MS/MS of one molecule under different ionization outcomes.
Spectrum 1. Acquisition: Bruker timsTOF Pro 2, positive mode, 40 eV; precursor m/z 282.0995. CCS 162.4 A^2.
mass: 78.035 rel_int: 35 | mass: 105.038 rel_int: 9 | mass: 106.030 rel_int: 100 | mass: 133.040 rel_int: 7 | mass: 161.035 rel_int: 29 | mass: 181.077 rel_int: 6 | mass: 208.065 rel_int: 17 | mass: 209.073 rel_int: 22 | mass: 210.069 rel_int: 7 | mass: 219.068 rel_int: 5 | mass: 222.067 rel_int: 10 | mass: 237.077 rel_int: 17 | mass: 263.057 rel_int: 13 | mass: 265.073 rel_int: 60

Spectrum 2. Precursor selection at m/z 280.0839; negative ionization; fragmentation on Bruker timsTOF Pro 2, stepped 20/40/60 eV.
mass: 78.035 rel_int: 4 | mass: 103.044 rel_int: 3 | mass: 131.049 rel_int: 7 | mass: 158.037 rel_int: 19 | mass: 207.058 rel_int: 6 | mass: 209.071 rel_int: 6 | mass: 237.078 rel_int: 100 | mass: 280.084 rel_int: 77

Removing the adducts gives 281.0922 from 282.0995 as [M+H]+; 281.0912 from 280.0839 as [M-H]-.
Formula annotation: C14H11N5O2
Fragment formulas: from the [M-H]- precursor, 237.078 C13H9N4O-; 158.037 C8H4N3O-; 78.035 C5H4N-
Which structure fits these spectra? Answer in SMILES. [nH]1nc(C(N)=O)c2cc(NC(=O)c3cccnc3)ccc12
